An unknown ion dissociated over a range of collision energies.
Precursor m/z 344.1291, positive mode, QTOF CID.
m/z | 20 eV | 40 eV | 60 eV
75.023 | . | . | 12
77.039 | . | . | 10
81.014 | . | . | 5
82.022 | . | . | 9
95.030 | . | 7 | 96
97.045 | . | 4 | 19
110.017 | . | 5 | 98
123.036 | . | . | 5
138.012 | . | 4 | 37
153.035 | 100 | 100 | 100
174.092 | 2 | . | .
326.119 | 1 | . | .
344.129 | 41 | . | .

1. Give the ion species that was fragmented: [M+H]+
2. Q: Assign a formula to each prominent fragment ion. 153.035 C8H6FO2+, 138.012 C7H3FO2+, 110.017 C6H3FO+, 97.045 C6H6F+, 95.030 C6H4F+, 77.039 C6H5+, 75.023 C6H3+
3. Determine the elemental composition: C19H18FNO4
4. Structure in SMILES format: c1c(F)ccc(OC)c1C(=O)N1CC(C(=O)O)C(c2ccccc2)C1
